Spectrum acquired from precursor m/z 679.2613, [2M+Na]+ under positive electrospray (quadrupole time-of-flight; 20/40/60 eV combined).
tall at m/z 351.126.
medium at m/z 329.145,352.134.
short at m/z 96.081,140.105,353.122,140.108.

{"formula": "C16H22ClFN2O2", "groups": "amide; alcohol; tertiary amine; benzene ring; piperidine; aryl fluoride; aryl chloride", "smiles": "CN1CCC(CC(=O)NC(CO)c2cccc(Cl)c2F)CC1", "name": "N-[1-(3-chloro-2-fluorophenyl)-2-hydroxyethyl]-2-(1-methylpiperidin-4-yl)acetamide"}
